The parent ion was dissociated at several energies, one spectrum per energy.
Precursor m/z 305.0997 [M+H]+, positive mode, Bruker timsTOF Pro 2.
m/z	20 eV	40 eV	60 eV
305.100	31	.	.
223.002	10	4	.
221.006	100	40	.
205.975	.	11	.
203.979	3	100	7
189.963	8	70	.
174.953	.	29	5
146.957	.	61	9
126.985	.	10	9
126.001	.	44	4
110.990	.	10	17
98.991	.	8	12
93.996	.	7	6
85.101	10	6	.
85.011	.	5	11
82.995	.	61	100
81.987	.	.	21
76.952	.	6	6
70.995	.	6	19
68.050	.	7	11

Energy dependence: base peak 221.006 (C6H9N2O3S2+) at low CE -> 82.995 (C4H3S+) at high CE.
Question: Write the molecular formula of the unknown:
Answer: C12H20N2O3S2
Question: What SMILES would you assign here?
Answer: CNS(=O)(=O)c1csc(C(=O)NC(C)C(C)(C)C)c1
